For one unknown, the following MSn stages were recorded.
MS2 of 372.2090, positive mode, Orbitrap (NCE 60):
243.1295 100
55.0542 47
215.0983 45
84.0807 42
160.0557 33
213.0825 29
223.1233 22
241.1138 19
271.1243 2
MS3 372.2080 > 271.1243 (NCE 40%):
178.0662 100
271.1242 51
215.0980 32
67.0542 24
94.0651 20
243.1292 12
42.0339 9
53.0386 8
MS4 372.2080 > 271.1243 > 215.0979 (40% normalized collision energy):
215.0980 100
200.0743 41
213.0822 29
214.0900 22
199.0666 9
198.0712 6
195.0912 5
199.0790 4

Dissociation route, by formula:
C21H27FN3O2+ -(C5H11NO)-> C16H16FN2O+ -(C3H4O)-> C13H12FN2+
Adduct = [M+H]+
Formula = C21H26FN3O2
Smiles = COCc1cc(N2CCCC(C(=O)NCC3CC3)C2)c2cc(F)ccc2n1
